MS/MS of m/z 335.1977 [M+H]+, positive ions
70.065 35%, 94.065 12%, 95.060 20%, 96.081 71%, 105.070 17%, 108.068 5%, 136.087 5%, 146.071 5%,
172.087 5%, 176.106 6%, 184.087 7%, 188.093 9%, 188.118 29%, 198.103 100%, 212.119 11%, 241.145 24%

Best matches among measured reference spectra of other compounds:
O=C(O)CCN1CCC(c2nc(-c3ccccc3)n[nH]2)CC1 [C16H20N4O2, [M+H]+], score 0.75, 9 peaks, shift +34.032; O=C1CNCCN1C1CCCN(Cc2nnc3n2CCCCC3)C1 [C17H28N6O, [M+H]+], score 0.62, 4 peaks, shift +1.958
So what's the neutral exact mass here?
334.1906
Formulas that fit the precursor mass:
C11H23F5N6 (0.0 ppm), C15H27FN2O5 (+0.1 ppm), C19H22N6 (-0.5 ppm), C17H31ClO4 (-2.0 ppm); 14 CHNOPSFCl formulas within 5 ppm
Neutral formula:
C19H22N6
Identify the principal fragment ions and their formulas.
198.103 C12H12N3+; 96.081 C6H10N+; 70.065 C4H8N+
Top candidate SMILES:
N1(Cc2nccc(C)n2)CCC(c2nc(-c3ccccc3)n[nH]2)CC1
Instrument:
Orbitrap ID-X
Which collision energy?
NCE 60
